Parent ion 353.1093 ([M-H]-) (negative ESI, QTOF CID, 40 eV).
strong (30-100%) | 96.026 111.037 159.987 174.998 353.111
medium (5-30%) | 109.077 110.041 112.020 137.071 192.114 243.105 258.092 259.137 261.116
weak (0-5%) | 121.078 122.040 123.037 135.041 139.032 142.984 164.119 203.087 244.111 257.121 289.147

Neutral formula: C15H19FN4O3S
Putative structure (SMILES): Cc1nn(C)c(C)c1C1OCCC1NS(=O)(=O)c1cncc(F)c1
